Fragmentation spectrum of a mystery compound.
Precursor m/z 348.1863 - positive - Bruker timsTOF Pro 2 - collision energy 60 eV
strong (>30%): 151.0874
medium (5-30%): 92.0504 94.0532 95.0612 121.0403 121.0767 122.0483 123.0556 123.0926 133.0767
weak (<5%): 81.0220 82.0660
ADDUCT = [M+H]+
FORMULA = C17H25N5OS
SMILES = C(CC)c1c(C(=O)N2CCCN(c3nc(C)cs3)CC2)cnn1C
